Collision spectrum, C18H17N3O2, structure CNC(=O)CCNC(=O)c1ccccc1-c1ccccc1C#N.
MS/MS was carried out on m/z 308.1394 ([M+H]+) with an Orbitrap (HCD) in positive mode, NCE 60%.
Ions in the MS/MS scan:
mz,intensity,formula
58.0287,7,C2H4NO+
169.0650,65,
177.0576,17,C13H7N+
178.0653,87,C13H8N+
179.0606,18,
196.0759,100,C13H10NO+
205.0764,13,C14H9N2+
206.0603,69,C14H8NO+
